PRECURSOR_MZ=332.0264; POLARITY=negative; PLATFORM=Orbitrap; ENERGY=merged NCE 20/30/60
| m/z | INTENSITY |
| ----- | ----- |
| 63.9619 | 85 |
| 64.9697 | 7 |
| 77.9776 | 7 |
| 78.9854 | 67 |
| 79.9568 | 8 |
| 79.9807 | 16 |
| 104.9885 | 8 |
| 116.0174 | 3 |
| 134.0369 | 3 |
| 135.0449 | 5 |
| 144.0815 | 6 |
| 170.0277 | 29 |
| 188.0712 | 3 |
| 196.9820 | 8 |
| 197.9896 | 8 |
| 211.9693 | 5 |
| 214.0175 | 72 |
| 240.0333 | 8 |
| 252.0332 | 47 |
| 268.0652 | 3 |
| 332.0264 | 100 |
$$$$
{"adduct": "[M-H]-", "precursor_ion": "C12H14NO6S2-", "formula": "C12H15NO6S2", "rdbe": "6", "groups": "carboxylic acid, sulfone, sulfonamide, benzene ring", "smiles": "C1(NS(=O)(=O)Cc2ccc(C(=O)O)cc2)CCS(=O)(=O)C1"}
